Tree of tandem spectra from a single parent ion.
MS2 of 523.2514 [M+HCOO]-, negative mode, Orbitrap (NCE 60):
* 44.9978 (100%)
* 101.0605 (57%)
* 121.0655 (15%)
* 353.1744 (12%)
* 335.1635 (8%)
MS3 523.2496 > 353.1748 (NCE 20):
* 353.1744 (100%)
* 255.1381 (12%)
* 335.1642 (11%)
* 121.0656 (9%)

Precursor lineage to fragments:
C28H37F2O7- -(C6H12F2O3)-> C22H25O4-
Candidate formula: C27H36F2O5. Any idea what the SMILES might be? CCCCC(=O)OCC(=O)C1C(C)CC2C3CC(F)C4=CC(=O)C=CC4(C)C3(F)C(O)CC21C. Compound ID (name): diflucortolone valerate.
